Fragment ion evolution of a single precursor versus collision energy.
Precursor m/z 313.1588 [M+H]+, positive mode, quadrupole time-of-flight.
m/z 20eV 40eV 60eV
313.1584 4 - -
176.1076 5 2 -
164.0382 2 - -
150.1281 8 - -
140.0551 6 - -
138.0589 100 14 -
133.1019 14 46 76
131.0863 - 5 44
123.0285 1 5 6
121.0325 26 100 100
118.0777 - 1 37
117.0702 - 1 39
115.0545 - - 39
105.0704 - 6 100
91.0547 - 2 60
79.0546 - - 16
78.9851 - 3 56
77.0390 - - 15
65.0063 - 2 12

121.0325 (C4H9O2S+) becomes the base peak at high energy, while 138.0589 (C4H12NO2S+) holds that role at low energy.
{"fragments": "138.0589 C4H12NO2S+; 133.1019 C10H13+; 131.0863 C10H11+; 121.0325 C4H9O2S+; 118.0777 C9H10+; 117.0702 C9H9+; 115.0545 C9H7+; 105.0704 C8H9+", "formula": "C15H24N2O3S", "smiles": "Cc1cc(C)cc(CCNC(=O)NCCCS(C)(=O)=O)c1"}
